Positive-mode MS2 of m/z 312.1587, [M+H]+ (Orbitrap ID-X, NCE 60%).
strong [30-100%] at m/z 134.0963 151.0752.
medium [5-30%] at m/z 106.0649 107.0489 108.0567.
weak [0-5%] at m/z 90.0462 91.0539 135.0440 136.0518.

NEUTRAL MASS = 311.1521
PRECURSOR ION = C19H22NO3+
FRAGMENTS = 151.0752 C9H11O2+, 134.0963 C9H12N+, 106.0649 C7H8N+
DIAGNOSTIC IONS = 107.0489 = hydroxybenzyl, 91.0539 = benzyl/tropylium
FORMULA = C19H21NO3
RDBE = 10
GROUPS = amide, methoxy, benzene ring
SMILES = COc1ccc(CC(=O)Nc2ccc3c(c2)CCC3)cc1OC
NAME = N-(2,3-dihydro-1H-inden-5-yl)-2-(3,4-dimethoxyphenyl)acetamide
